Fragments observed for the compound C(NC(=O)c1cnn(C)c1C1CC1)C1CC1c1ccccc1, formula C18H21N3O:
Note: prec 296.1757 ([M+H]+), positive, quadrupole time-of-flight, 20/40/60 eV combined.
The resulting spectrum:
picco 79.0418: 0.070
picco 80.0507: 0.274
picco 91.0548: 0.777
picco 105.0453: 0.101
picco 120.0682: 0.180
picco 121.0760: 0.803
picco 128.0623: 0.118
picco 131.0862: 0.342
picco 149.0714: 1.000
picco 178.0974: 0.103
picco 296.1721: 0.151
CCS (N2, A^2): 176.1
